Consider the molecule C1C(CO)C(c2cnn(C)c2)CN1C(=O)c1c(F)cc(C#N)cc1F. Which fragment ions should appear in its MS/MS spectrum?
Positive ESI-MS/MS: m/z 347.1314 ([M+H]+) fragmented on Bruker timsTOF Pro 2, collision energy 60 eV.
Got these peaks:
**small** 77.039 94.065 111.005
**medium** 88.019 95.061 138.015
**large** 166.012
Collision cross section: 185.6
